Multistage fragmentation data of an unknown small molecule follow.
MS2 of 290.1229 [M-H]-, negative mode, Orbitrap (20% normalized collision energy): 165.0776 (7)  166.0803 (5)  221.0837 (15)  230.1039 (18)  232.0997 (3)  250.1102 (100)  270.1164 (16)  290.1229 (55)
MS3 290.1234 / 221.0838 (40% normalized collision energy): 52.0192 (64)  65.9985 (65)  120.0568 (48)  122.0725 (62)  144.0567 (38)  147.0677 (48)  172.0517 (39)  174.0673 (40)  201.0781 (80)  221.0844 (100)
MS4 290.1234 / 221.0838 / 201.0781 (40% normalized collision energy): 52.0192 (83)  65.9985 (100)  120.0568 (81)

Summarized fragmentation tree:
C11H15F3N5O-, minus CH5F2N gives C10H10FN4O-, minus FH gives C10H9N4O-
Formula	C11H16F3N5O
Smiles	NCCC(NC(=O)c1n[nH]c2c1CNCC2)C(F)(F)F
